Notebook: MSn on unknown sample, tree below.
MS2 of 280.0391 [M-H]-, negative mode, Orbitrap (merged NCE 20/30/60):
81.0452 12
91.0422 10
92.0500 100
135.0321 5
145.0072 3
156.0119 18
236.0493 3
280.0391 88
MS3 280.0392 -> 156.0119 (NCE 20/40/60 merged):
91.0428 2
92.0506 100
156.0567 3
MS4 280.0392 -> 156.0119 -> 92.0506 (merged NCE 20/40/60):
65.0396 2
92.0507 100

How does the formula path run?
C11H10N3O4S- -(C5H4N2O2)-> C6H6NO2S- -(O2S)-> C6H6N-
{"formula": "C11H11N3O4S", "smiles": "Cn1ccc(S(=O)(=O)Nc2cccc(C(=O)O)c2)n1"}
